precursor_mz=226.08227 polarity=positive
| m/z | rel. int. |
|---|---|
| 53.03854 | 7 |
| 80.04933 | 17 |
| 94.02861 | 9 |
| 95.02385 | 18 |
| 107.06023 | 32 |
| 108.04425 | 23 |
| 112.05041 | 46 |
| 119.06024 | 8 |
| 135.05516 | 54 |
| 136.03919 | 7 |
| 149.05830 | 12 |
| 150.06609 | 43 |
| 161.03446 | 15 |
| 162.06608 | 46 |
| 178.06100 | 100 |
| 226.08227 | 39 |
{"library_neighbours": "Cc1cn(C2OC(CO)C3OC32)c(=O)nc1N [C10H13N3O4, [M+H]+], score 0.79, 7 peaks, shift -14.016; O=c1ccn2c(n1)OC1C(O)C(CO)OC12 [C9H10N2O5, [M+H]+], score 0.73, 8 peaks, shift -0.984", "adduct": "[M+H]+", "formula": "C9H11N3O4", "class": "Organooxygen compounds / Ethers", "groups": "alcohol, pyrimidine", "smiles": "N=c1ccn2c(n1)OC1C(O)C(CO)OC12", "instrument": "Orbitrap ID-X, MSn scans merged into one pseudo-MS2", "collision_energy": "merged NCE 20/30/40/45/60"}
